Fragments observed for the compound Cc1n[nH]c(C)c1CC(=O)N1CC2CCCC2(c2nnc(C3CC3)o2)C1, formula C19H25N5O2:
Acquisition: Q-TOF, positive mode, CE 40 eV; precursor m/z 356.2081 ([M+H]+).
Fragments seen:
Tall (> 30 %) at m/z 109.0769 [C6H9N2+] 220.1453 [C12H18N3O+].
Medium (5–30 %) at m/z 110.0970 [C7H12N+] 137.0719 [C7H9N2O+] 152.1190 [C8H14N3+] 177.1029 [C10H13N2O+] 191.1187 [C11H15N2O+].
Short (≤ 5 %) at m/z 135.0924 [C8H11N2+] 228.1501 [C14H18N3+] 356.2082 [C19H26N5O2+].
